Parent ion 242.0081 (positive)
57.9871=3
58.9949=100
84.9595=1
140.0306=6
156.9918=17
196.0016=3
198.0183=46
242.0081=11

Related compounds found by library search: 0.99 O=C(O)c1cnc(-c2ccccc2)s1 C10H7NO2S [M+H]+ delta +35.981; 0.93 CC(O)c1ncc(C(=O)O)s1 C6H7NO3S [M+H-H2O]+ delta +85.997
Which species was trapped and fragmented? [M+H]+
Possible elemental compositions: C10H5F2NO2S (-0.3 ppm), C5H6ClF2N5S (+3.2 ppm), C5H9ClN3O4P (-4.5 ppm), C13H7NS2 (-4.8 ppm); 9 CHNOPSFCl formulas within 5 ppm
From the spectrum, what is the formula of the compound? C10H5F2NO2S
What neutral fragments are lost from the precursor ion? CO2 (carbon dioxide) to 198.0183
Structure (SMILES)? O=C(O)c1cnc(-c2ccc(F)c(F)c2)s1
MS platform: Orbitrap ID-X
Which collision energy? 45% (normalized)
